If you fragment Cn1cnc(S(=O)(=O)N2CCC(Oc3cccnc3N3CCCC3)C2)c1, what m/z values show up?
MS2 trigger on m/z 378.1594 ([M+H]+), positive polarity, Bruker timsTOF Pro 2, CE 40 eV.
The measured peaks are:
Mass,relative abundance,assignment
109.053,3,
121.040,3,C6H5N2O+
122.060,2,C7H8NO+
123.056,15,C6H7N2O+
136.064,3,
145.007,12,C4H5N2O2S+
163.087,11,C9H11N2O+
164.094,8,
165.103,100,C9H13N2O+
174.034,6,
378.160,13,C17H24N5O3S+
